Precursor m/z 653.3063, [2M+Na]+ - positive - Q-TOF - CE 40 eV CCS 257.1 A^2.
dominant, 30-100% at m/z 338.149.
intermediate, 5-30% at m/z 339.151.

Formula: C17H21N3O3
